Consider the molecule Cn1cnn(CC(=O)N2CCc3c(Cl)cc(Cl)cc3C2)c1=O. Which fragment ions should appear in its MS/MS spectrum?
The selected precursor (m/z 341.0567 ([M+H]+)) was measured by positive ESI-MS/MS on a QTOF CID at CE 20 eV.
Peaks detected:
n, m/z, RelativeIntensity
1, 112.051, 90
2, 140.046, 29
3, 202.019, 19
4, 214.020, 2
5, 341.057, 100
